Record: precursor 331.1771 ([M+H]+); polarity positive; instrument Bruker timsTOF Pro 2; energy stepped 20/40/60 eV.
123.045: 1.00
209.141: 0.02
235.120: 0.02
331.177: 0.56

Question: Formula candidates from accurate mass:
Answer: C14H23FN4O4 (-1.5 ppm), C17H22N4O3 (+1.9 ppm), C11H24F2N4O5 (-5.0 ppm); 38 CHNOPSFCl formulas within 10 ppm
Question: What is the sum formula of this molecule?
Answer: C17H22N4O3
Question: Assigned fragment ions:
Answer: 123.045 C7H7O2+
Question: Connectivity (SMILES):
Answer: Cc1coc(C)c1C(=O)N1CCC(c2cc(O)nc(N(C)C)n2)C1
